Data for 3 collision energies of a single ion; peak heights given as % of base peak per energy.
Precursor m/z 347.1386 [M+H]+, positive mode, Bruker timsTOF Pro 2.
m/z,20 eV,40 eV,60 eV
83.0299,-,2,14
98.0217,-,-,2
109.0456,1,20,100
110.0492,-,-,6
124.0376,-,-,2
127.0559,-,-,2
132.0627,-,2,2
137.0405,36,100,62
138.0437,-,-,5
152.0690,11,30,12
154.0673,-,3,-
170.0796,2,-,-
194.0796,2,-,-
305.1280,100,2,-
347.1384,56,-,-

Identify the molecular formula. C16H18F4N2O2. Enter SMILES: CC(=O)N1CC(NC(=O)c2ccc(C)c(F)c2)CCC1C(F)(F)F.
